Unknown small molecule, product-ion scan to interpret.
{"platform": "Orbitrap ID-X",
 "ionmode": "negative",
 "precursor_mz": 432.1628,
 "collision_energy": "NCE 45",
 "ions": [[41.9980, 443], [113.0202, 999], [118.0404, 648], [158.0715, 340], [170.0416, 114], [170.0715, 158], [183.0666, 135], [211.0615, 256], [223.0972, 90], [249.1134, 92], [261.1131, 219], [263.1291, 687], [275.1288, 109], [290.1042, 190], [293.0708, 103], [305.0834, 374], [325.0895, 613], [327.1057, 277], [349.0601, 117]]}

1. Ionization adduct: [M-H]-
2. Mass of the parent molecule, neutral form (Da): 433.1714
3. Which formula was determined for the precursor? C24H20F2N5O-
4. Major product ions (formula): 263.1291 C16H15N4-, 158.0715 C9H8N3-, 118.0404 C6H4N3-, 113.0202 C6H3F2-, 41.9980 CNO-
5. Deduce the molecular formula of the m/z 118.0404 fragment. C6H4N3-
6. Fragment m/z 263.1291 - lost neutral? C8H5F2NO
7. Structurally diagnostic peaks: 41.9980 = cyanate
8. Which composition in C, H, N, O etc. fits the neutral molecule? C24H21F2N5O
9. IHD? 16
10. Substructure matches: amide, aniline nitrogen, benzene ring, pyridine, pyrrolidine, aryl fluoride
11. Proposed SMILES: O=C(c1cc(F)ccc1F)N1CCC2(C1)Nc1cccnc1N=C2NCc1ccccc1
